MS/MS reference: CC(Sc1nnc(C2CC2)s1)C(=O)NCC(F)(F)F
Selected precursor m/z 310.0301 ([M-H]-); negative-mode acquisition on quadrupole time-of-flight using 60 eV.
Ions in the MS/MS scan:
strong (>30%): 68.9962 [CF3-] 89.9481 123.0176 123.0210
medium (5-30%): 123.0246 123.0268 156.9878 182.0269
CCS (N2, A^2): 165.7
